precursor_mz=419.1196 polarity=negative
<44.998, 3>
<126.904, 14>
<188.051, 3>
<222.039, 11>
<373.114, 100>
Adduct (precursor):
[M+HCOO]-
Elemental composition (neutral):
C18H19FN4O2S
Peak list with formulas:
373.114 C18H18FN4O2S-
What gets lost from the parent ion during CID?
CH2O2 (formic acid from the adduct) to 373.114
Elucidated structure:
CCc1nn(C)cc1NC(=O)Cn1c(-c2ccc(F)cc2)c(C)sc1=O
MS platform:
Orbitrap ID-X
Energy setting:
20% (normalized)
